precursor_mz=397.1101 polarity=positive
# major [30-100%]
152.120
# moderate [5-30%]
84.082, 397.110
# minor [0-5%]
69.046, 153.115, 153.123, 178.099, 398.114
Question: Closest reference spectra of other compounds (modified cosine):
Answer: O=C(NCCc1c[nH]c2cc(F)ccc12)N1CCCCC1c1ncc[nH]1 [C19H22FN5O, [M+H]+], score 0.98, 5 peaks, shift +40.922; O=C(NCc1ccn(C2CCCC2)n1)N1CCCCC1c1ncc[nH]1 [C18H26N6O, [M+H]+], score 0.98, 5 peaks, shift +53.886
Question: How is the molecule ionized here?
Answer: [M+H]+
Question: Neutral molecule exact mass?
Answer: 396.1023
Question: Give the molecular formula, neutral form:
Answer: C17H21ClN4O3S
Question: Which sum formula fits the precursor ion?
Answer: C17H22ClN4O3S+
Question: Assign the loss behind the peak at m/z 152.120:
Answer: C9H8ClNO3S
Question: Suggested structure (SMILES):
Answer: CS(=O)(=O)c1ccc(CNC(=O)N2CCCCC2c2ncc[nH]2)cc1Cl
Question: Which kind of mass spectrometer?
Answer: Bruker timsTOF Pro 2
Question: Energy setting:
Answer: 20 eV
Question: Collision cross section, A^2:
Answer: 180.3
